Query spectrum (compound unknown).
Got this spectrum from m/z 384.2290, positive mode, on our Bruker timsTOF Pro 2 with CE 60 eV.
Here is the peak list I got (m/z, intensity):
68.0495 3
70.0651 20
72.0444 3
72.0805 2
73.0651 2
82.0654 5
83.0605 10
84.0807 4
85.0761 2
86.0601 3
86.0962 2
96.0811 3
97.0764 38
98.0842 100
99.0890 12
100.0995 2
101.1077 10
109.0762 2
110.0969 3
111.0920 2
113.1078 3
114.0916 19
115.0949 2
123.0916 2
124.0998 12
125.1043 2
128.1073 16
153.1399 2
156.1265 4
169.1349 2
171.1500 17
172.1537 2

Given [M+H]+, one obtains M = 384.2290 - 1.0073 = 383.2217 Da.
Considering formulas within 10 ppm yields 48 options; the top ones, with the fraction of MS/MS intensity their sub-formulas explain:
C22H29N3O3 +2.2 ppm, 91%
C12H27F2N9O3 +3.2 ppm, 92%
C15H26FN9O2 +6.2 ppm, 92%
Fragment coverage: C22H29N3O3 equals C12H27F2N9O3. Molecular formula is C22H29N3O3 (+2.2 ppm, RDBE 10).
Observed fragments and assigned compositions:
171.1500 C9H19N2O+, loss of C13H11NO2
128.1073 C7H14NO+, loss of C15H16N2O2
124.0998 C7H12N2+, loss of C15H18NO3
114.0916 C6H12NO+, loss of C16H18N2O2
98.0842 C5H10N2+, loss of C17H20NO3
97.0764 C5H9N2+, loss of C17H21NO3
70.0651 C4H8N+, loss of C18H22N2O3
These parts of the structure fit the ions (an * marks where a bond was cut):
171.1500 *CN1CCN(CC(O)CC)CC1
Formula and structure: C22H29N3O3; CCC(O)CN1CCN(CC(=O)Nc2ccccc2Oc2ccccc2)CC1
